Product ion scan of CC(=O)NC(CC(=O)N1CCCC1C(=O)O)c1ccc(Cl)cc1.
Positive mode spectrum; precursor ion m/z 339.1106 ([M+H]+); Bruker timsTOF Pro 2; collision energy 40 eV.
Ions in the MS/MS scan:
strong (>30%): 70.0655 [C4H8N+] 114.0546 [C5H8NO2+] 140.0268 [C7H7ClN+] 165.0105 [C9H6ClO+]
medium (5-30%): 116.0706 [C5H10NO2+] 137.0154 [C8H6Cl+] 182.0370 [C9H9ClNO+]
weak (<5%): 102.0474 [C8H6+] 238.0667
CCS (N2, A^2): 176.2
